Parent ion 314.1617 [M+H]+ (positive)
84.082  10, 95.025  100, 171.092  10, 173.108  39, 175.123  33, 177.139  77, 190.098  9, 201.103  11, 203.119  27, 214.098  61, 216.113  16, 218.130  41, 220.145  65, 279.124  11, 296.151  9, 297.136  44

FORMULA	C16H19N5O2
FRAGMENTS	297.136 C16H17N4O2+; 220.145 C12H18N3O+; 214.098 C12H12N3O+; 177.139 C11H17N2+; 95.025 C4H3N2O+
GROUPS	amide; aniline nitrogen; benzene ring; piperidine; pyrazole
SMILES	NC(=O)c1ccc(N2CCCCC2)c(NC(=O)c2cc[nH]n2)c1
INSTRUMENT	Bruker timsTOF Pro 2
COLLISION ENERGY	40 eV
CCS	176.0
